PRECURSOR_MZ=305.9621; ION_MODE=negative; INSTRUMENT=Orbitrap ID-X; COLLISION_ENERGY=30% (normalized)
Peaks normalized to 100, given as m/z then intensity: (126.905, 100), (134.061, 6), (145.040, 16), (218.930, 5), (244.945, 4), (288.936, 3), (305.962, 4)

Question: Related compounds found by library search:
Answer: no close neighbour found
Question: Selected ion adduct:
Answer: [M-H]-
Question: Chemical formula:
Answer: C9H10INO3
Question: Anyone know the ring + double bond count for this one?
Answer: 5
Question: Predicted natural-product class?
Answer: Amino acids and Peptides > Small peptides > Aminoacids
Question: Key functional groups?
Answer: carboxylic acid; phenol; primary amine; benzene ring
Question: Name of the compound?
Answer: 3-Iodo-L-tyrosine
Question: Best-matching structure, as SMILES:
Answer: NC(Cc1ccc(O)c(I)c1)C(=O)O
Question: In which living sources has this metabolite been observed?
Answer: Homo sapiens
